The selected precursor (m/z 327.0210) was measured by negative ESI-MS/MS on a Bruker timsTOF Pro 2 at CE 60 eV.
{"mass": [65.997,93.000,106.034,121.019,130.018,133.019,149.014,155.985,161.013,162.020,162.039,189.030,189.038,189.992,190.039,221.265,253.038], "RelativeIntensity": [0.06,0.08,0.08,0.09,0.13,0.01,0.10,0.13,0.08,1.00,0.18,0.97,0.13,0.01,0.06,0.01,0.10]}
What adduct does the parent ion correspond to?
[M-H]-
Formula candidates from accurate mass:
C11H6F6N2O3 (0.0 ppm), C13H13ClN2O4S (-0.5 ppm), C10H15F2N2O2PS2 (+0.7 ppm), C8H16ClF3N2O2S2 (-3.4 ppm); 111 CHNOPSFCl formulas within 10 ppm
Best-fit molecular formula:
C13H13ClN2O4S
Determine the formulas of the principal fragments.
189.030 C9H5N2O3-; 162.020 C8H4NO3-; 155.985 C6H3ClNO2-
Which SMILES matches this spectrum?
O=C(CN1CSCC1=O)Nc1cc2c(cc1Cl)OCCO2
